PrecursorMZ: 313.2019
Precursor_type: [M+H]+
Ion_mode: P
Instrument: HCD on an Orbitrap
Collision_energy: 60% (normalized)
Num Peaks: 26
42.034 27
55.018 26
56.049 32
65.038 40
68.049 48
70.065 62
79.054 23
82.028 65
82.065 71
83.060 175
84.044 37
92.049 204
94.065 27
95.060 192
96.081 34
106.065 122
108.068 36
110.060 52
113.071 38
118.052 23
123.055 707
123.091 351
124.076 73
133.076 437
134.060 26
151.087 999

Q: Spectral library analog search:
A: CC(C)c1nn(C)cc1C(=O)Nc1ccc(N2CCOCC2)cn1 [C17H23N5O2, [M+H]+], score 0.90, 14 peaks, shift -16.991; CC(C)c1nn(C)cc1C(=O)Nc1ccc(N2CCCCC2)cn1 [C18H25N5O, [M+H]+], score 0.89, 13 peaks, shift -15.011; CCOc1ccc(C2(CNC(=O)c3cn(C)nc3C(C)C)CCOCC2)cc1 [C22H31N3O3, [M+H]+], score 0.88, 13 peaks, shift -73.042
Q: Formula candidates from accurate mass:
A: C18H24N4O (-1.2 ppm), C13H24F4N4 (+2.9 ppm), C17H28O5 (+3.0 ppm); 11 CHNOPSFCl formulas within 5 ppm
Q: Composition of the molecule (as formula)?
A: C18H24N4O
Q: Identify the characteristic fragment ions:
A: 70.065 = pyrrolinium (proline/pyrrolidine immonium)
Q: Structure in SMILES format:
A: CC(C)c1nn(C)cc1C(=O)N1CC(N)C(c2ccccc2)C1
